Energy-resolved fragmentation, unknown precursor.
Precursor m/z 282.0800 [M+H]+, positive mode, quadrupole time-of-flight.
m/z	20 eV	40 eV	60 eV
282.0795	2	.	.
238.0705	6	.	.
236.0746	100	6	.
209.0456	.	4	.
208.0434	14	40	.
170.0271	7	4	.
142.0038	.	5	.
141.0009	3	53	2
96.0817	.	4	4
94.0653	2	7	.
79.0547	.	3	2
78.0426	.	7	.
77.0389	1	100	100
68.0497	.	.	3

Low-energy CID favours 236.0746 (C12H14NO2S+), whereas high-energy CID favours 77.0389 (C6H5+).
Question: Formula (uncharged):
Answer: C13H15NO4S
Question: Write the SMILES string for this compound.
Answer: O=C(O)C1C2CCC(C2)N1S(=O)(=O)c1ccccc1
